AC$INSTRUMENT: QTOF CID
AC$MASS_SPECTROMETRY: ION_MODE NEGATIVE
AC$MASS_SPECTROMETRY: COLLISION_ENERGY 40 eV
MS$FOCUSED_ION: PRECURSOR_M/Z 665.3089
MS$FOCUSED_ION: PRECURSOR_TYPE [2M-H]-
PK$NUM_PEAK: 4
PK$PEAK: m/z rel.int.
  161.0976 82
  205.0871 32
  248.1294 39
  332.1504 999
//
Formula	C18H23NO5
Groups	carboxylic acid, amide, benzene ring, morpholine
Smiles	O=C(O)CC1CN(C(=O)C2(c3ccccc3)CCOCC2)CCO1
